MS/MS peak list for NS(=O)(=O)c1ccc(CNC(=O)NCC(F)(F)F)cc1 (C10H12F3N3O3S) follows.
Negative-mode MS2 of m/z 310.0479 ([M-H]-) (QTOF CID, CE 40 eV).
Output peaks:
211.018 37
186.039 3
185.039 100
169.020 7
156.012 40
121.077 15
104.051 54
103.994 7
92.050 4
79.981 7
78.973 4
76.000 4
CCS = 171.8
